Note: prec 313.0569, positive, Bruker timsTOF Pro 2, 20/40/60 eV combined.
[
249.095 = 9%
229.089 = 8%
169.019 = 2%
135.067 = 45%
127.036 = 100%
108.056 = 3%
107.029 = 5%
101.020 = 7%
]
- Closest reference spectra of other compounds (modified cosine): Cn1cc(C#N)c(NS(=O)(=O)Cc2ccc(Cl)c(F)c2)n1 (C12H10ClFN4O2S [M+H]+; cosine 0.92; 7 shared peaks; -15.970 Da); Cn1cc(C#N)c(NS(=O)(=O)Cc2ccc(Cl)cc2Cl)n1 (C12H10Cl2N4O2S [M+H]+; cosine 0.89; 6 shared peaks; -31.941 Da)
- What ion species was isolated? [M+H]+
- Which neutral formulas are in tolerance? C10H4F4N8 (+0.4 ppm), C12H10F2N4O2S (+1.2 ppm), C14H13FO5S (+9.1 ppm); 80 CHNOPSFCl formulas within 10 ppm
- Anyone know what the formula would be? C12H10F2N4O2S
- Precursor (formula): C12H11F2N4O2S+
- MS2 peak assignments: 127.036 C7H5F2+; 108.056 C5H6N3+; 107.029 C7H4F+
- What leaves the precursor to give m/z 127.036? C5H6N4O2S
- Structure, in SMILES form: Cc1n[nH]c(NS(=O)(=O)Cc2ccc(F)cc2F)c1C#N
